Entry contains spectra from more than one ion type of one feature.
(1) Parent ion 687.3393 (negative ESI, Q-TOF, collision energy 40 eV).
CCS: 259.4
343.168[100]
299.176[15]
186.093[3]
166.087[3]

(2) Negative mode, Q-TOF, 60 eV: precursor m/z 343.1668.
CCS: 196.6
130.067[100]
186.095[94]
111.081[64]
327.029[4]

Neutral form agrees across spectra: 344.1733 from 687.3393 as [2M-H]-; 344.1741 from 343.1668 as [M-H]-.
Question: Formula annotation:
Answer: C19H24N2O4
Question: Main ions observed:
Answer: from the [2M-H]- precursor, 343.168 C19H23N2O4-, 299.176 C18H23N2O2-
Question: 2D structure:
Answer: CC(NC(=O)C1CCCC1)C(=O)N1CCc2c(cccc2C(=O)O)C1
